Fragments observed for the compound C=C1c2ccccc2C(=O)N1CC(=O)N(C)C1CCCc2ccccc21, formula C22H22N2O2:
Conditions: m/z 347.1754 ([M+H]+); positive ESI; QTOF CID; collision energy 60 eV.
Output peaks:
high [30-100%]	91.0550 [C7H7+]	131.0861 [C10H11+]	158.0611 [C10H8NO+]
mid [5-30%]	116.0605	103.0549 [C8H7+]	129.0691 [C10H9+]	131.0499 [C9H7O+]	77.0392 [C6H5+]
